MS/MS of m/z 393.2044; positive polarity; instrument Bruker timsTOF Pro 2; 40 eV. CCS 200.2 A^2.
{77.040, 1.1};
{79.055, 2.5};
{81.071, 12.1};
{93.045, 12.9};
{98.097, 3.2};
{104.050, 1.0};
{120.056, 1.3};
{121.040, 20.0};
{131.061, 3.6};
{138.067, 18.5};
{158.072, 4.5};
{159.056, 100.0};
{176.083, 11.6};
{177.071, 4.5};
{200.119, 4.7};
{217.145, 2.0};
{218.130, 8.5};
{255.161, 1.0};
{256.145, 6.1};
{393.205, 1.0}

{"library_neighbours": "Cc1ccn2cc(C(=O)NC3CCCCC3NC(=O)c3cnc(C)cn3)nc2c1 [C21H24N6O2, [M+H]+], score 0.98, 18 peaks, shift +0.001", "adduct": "[M+H]+", "formula": "C21H24N6O2", "fragments": "256.145 C15H18N3O+, 218.130 C12H16N3O+, 176.083 C9H10N3O+, 159.056 C9H7N2O+, 138.067 C6H8N3O+, 121.040 C6H5N2O+, 93.045 C5H5N2+, 81.071 C6H9+", "smiles": "Cc1ccc2nc(C(=O)NC3CCCCC3NC(=O)c3cnc(C)cn3)cn2c1", "name": "rac-5-methyl-N-[(1R,2R)-2-{6-methylimidazo[1,2-a]pyridine-2-amido}cyclohexyl]pyrazine-2-carboxamide"}
